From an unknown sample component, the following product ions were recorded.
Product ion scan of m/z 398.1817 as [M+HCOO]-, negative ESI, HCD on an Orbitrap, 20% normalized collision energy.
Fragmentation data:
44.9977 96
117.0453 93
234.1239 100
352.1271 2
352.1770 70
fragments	352.1770 C19H22N5O2-, 234.1239 C12H16N3O2-, 117.0453 C7H5N2-
formula	C19H23N5O2
groups	amide, alcohol, pyridine, pyrazole
smiles	O=C(CCn1ccc2cccnc21)NC1CC(Cn2cccn2)CC1O
